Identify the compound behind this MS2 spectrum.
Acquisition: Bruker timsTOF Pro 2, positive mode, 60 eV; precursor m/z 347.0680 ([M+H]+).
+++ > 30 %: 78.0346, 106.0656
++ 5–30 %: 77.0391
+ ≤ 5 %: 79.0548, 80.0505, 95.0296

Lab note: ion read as [M+H]+, so M = 347.0680 - 1.0073 = 346.0607 Da.
Mass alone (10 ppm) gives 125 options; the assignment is C14H13F3N2O3S, error +2.4 ppm, RDBE 8.
Consistent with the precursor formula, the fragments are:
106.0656 C7H8N+, loss of C7H6F3NO3S
77.0391 C6H5+, loss of C8H9F3N2O3S; phenyl
Answer: C14H13F3N2O3S, CC(NS(=O)(=O)c1ccccc1OC(F)(F)F)c1ccccn1
